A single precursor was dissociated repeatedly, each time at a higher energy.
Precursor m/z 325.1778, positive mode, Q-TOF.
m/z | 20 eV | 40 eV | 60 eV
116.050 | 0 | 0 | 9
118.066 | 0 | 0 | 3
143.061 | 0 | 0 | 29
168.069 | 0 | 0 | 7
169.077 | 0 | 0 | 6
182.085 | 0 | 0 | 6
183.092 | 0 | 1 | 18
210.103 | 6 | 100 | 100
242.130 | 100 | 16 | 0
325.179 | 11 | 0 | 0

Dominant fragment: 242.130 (C14H16N3O+) at low energy, 210.103 (C13H12N3+) at high energy.
Determine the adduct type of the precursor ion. [M+H]+. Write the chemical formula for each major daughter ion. 242.130 C14H16N3O+, 210.103 C13H12N3+, 183.092 C12H11N2+, 143.061 C9H7N2+. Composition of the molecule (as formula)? C17H20N6O. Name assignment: 2-[(2S,4R)-4-methoxy-2-(4-methyl-4H-1,2,4-triazol-3-yl)pyrrolidin-1-yl]-4-methylquinazoline. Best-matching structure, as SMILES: COC1CC(c2nncn2C)N(c2nc(C)c3ccccc3n2)C1.
